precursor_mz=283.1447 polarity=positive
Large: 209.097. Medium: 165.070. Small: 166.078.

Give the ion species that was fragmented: [M+H]+
Neutral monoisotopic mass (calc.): 282.1368
Give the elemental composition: C17H18N2O2
What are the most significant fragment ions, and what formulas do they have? 209.097 C15H13O+; 166.078 C13H10+; 165.070 C13H9+
What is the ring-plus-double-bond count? 10
Write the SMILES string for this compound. CNC(=O)NCc1ccc(-c2ccc3c(c2)CCO3)cc1
MS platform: Bruker timsTOF Pro 2
Which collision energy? 40 eV
Collision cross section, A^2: 175.4
